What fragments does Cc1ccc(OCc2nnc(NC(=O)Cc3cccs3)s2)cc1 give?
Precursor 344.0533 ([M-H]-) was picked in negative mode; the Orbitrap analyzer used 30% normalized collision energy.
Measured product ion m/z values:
mass      INTENSITY
57.9752   318
107.0499  944
113.0049  202
151.0220  122
165.0125  493
186.0657  62
220.0550  784
237.0037  1000
344.0544  83
